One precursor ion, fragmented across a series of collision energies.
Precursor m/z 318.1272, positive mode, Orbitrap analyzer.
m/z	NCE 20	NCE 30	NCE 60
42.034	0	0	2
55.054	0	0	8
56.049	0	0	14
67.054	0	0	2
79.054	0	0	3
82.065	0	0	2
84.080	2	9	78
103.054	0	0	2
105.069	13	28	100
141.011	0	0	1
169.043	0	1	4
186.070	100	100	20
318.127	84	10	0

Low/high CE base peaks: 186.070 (C7H12N3OS+) / 105.069 (C8H9+).
Adduct	[M+H]+
Fragments	186.070 C7H12N3OS+; 105.069 C8H9+; 84.080 C5H10N+; 56.049 C3H6N+
Formula	C16H19N3O2S
Smiles	Cc1cccc(CC(=O)N2CCC(Oc3nncs3)CC2)c1
